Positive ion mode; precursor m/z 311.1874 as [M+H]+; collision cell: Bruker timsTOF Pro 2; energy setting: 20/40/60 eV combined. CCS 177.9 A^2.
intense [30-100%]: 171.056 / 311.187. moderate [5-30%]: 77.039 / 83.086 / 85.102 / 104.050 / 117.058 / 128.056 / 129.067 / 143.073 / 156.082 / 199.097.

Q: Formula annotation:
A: C18H22N4O
Q: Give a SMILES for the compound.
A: C=C(C)C(C)(C)C(=O)N1CCc2c(nnn2-c2ccccc2)C1
